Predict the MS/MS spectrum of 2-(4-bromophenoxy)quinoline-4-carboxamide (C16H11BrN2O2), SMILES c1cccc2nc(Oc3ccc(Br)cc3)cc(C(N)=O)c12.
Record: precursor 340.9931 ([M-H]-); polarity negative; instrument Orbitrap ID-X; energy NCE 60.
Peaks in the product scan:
| m/z | rel. int. | ion |
|---|---|---|
| 41.998 | 100 | CNO- |
| 78.918 | 7 |  |
| 170.944 | 9 |  |
